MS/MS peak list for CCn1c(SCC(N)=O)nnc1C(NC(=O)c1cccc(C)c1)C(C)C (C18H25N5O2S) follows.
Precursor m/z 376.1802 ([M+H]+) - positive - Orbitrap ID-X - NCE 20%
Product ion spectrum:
+++ > 30 %: 241.112 [C10H17N4OS+]	376.180 [C18H26N5O2S+]
++ 5–30 %: 119.049 [C8H7O+]	187.065 [C6H11N4OS+]	359.154 [C18H23N4O2S+]
+ ≤ 5 %: 170.038 [C6H8N3OS+]	224.086 [C10H14N3OS+]
